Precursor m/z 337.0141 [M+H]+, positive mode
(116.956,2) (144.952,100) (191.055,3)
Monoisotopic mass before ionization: 336.0059
Predicted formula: C11H8ClF3N4OS
Please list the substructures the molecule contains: amide; thiophene; trifluoromethyl; aryl chloride
Assigned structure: C(=O)(c1sccc1Cl)N1CCn2c(nnc2C(F)(F)F)C1
MS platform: Bruker timsTOF Pro 2
CE: 40 eV
Collision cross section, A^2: 165.6
